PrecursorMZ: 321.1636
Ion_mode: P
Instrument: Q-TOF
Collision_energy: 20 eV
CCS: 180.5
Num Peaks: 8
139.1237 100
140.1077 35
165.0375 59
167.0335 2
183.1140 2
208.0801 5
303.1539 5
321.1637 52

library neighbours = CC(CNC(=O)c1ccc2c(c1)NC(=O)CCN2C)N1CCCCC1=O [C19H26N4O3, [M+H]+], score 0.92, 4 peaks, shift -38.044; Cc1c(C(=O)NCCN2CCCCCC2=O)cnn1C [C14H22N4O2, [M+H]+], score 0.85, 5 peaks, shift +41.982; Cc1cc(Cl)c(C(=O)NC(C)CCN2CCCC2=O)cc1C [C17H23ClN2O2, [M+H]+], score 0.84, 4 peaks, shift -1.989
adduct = [M+H]+
neutral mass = 320.1558
candidate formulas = C17H24N2O2S (+1.5 ppm), C10H24F3N4O2P (-8.0 ppm), C11H24ClF3N4O (-8.6 ppm); 35 CHNOPSFCl formulas within 10 ppm
formula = C17H24N2O2S
groups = amide, lactam, thiophene
smiles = O=C1CCCCCN1CCNC(=O)c1csc2c1CCCC2
